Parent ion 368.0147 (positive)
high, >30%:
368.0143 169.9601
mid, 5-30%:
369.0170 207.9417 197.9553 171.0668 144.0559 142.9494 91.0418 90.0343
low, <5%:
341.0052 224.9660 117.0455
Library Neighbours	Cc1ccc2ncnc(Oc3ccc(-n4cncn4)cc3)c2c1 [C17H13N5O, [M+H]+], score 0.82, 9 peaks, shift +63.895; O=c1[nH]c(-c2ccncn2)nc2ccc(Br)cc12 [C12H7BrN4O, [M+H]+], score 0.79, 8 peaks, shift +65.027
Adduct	[M+H]+
Formula	C16H10BrN5O
Smiles	Brc1ccc2ncnc(Oc3ccc(-n4cncn4)cc3)c2c1
Instrument	Bruker timsTOF Pro 2
Collision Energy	stepped 20/40/60 eV
Ccs	183.6
